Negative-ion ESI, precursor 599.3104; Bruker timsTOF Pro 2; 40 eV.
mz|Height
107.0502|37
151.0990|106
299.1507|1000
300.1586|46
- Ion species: [2M-H]-
- neutral_monoisotopic_mass: 300.1586
- Write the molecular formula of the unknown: C16H20N4O2
- What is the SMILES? n1nc[nH]c1C1CCN(C(=O)COc2ccc(C)cc2)CC1
